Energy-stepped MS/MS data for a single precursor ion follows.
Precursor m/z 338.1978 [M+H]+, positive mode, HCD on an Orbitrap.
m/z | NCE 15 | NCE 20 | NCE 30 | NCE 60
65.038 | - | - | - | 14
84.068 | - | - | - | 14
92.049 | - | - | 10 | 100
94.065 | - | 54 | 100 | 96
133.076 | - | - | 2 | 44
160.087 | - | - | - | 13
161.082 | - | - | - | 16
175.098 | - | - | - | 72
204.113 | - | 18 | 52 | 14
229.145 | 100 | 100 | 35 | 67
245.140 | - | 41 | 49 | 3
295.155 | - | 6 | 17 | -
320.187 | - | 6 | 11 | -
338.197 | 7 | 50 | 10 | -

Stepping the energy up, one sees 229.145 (C13H17N4+) lose its lead to 92.049 (C6H6N+).
Formula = C19H23N5O
Smiles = Cc1cc(C(=O)N2CCN(Cc3cccnc3)CC2)nc(C2CC2)n1
